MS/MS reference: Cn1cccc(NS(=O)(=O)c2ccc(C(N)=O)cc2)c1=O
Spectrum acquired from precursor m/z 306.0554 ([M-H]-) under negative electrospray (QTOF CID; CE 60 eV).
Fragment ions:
92.0516 -> 2
93.0341 -> 50
108.0327 -> 69
118.0305 -> 34
120.0456 -> 100
123.0564 -> 21
136.0410 -> 57
Collision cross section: 171.8
